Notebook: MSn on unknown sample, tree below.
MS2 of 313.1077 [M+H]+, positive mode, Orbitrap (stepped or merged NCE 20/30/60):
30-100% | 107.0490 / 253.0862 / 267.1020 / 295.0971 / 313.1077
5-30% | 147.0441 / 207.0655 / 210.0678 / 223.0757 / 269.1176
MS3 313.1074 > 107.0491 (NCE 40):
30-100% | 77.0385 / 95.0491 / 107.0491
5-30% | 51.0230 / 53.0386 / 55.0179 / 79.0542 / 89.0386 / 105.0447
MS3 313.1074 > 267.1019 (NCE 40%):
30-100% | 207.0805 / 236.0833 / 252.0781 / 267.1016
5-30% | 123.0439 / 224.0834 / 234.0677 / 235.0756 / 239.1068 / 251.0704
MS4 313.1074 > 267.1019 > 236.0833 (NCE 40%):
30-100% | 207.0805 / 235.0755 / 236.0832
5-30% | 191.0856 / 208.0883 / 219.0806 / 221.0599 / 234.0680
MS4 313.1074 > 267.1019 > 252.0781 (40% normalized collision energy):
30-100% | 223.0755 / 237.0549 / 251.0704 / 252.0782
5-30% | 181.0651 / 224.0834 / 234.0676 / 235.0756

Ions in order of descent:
C18H17O5+ -(C11H10O4)-> C7H7O+
C18H17O5+ -(CH2O2)-> C17H15O3+ -(CH3O)-> C16H12O2+
C18H17O5+ -(CH2O2)-> C17H15O3+ -(CH3)-> C16H12O3+
formula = C18H16O5
class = Benzenoids > Phenols > Methoxyphenols
smiles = COc1ccc(C2=CC(=O)OC2Cc2ccc(O)cc2)c(O)c1
name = Puerol B
